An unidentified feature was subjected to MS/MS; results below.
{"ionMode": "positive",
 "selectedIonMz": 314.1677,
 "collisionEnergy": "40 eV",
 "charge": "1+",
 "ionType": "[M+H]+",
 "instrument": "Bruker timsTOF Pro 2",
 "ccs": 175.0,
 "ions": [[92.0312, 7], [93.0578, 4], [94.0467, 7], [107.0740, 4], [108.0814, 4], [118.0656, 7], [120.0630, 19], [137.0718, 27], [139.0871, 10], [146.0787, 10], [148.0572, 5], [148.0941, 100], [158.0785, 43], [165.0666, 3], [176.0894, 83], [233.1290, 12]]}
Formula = C15H21F2N3O2
Smiles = COc1ccc(NC(=O)C2CCN(CC(F)F)CC2)c(C)n1
Name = 1-(2,2-difluoroethyl)-N-(6-methoxy-2-methylpyridin-3-yl)piperidine-4-carboxamide
